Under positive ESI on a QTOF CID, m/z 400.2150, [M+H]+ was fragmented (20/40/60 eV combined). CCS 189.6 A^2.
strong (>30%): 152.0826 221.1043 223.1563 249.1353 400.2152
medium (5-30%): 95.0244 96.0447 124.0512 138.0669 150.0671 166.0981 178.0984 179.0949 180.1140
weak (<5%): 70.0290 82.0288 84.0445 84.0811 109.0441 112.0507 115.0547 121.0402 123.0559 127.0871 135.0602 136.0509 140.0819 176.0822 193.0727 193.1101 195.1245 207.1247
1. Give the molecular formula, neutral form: C21H26FN5O2
2. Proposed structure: CCOc1ccnc(N2CCCN(C(=O)NC3CC3c3ccc(F)cc3)CC2)n1
